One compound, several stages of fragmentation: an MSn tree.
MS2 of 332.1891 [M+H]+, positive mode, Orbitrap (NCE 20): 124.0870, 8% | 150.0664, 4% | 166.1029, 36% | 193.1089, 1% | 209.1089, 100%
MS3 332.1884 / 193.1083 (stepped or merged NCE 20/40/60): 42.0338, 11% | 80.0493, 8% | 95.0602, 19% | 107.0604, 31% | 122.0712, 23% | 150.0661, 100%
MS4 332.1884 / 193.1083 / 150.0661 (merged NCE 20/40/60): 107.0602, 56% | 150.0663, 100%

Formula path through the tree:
C17H23FN5O+, minus C8H10FN gives C9H13N4O+, minus C2H5N gives C7H8N3O+
- Empirical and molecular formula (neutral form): C17H22FN5O
- Suggested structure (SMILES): Cc1nccc(CNC(=O)NC(C)c2cc(F)ccc2N(C)C)n1
- Substance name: 1-{1-[2-(dimethylamino)-5-fluorophenyl]ethyl}-3-[(2-methylpyrimidin-4-yl)methyl]urea
